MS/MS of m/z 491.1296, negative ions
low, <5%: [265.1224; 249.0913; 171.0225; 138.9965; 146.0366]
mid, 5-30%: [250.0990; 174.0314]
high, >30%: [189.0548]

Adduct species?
[M-H]-
MONOISOTOPIC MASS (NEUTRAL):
492.1355
Formulas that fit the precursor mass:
C20H29ClF4O5S (+1.7 ppm), C26H24N2O6S (+2.8 ppm), C19H34Cl2O8S (+3.5 ppm), C15H24ClF3N6O7 (+4.4 ppm); 228 CHNOPSFCl formulas within 5 ppm
State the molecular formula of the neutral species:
C26H24N2O6S
Which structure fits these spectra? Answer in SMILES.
COC(=O)c1sc(N2C(=O)C(=O)C(=C(O)c3ccc(OC)c(C)c3)C2c2ccc(C)cc2)nc1C
Instrument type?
Orbitrap ID-X
CE:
NCE 45
